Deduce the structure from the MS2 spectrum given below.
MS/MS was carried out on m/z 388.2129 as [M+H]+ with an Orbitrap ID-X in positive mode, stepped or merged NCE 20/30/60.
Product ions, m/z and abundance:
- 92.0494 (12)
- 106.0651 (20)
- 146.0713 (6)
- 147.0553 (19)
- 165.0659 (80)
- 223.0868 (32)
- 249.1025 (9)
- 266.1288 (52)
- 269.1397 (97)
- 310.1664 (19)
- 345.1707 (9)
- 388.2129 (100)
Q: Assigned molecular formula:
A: C23H25N5O
Q: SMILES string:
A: O=C(NCCc1cccnc1)c1cccnc1N1CCNC(c2ccccc2)C1
Q: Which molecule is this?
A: 2-(3-PHENYLPIPERAZIN-1-YL)-N-[2-(PYRIDIN-3-YL)ETHYL]PYRIDINE-3-CARBOXAMIDE
